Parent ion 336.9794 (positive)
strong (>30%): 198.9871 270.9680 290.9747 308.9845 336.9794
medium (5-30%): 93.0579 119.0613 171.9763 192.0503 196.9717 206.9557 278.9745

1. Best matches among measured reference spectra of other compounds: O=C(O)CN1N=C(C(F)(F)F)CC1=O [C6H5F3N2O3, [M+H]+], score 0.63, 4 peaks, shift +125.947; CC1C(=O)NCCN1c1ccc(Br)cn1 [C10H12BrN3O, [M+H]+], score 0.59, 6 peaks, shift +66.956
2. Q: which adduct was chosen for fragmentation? [M+H]+
3. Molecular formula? C11H8BrF3N2O2
4. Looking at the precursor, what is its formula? C11H9BrF3N2O2+
5. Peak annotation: 308.9845 C10H9BrF3N2O+, 290.9747 C10H7BrF3N2+, 278.9745 C9H7BrF3N2+, 270.9680 C10H6BrF2N2+, 206.9557 C8H4BrN2+, 198.9871 C7H8BrN2+
6. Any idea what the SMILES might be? O=C1CN(C(=O)CC(F)(F)F)c2cc(Br)ccc2N1
7. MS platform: Bruker timsTOF Pro 2
8. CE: 20/40/60 eV combined
9. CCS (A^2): 160.1
